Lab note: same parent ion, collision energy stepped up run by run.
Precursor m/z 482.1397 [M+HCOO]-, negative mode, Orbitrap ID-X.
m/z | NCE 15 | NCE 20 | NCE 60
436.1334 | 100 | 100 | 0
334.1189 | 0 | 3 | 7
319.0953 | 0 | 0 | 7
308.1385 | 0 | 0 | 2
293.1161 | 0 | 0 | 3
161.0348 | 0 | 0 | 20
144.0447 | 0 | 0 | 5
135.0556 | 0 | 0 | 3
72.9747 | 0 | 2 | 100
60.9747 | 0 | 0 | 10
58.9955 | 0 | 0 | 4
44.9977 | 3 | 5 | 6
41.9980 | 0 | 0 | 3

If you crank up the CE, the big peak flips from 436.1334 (C23H22N3O4S-) to 72.9747 (C2HOS-).
FRAGMENTS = 436.1334 C23H22N3O4S-, 72.9747 C2HOS-
FORMULA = C23H23N3O4S
NAME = N-(4-{[2-(5-METHOXY-1H-INDOL-3-YL)ETHYL]CARBAMOYL}PHENYL)-5,6-DIHYDRO-1,4-OXATHIINE-2-CARBOXAMIDE
SMILES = COc1ccc2[nH]cc(CCNC(=O)c3ccc(NC(=O)C4=CSCCO4)cc3)c2c1
